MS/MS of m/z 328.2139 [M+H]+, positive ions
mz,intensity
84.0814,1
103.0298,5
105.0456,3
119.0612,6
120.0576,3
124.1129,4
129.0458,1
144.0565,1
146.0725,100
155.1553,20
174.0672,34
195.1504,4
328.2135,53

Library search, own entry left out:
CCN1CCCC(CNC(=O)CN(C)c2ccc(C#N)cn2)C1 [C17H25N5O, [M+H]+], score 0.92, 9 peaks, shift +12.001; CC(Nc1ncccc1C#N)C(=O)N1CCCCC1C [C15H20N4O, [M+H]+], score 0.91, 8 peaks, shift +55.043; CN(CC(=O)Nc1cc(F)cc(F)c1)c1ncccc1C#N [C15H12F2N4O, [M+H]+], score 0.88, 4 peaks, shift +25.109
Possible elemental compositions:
C18H25N5O (+2.2 ppm), C16H30N3O2P (-2.9 ppm), C18H33NS2 (+3.6 ppm), C13H25F4N5 (+6.2 ppm), C11H30N5O4P (+9.4 ppm); 17 CHNOPSFCl formulas within 10 ppm
Neutral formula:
C18H25N5O
Identify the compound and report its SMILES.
CN(CC(=O)N1CCCC1C1CCCN1C)c1ccc(C#N)cn1
MS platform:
Bruker timsTOF Pro 2
Energy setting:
stepped 20/40/60 eV
CCS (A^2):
178.1
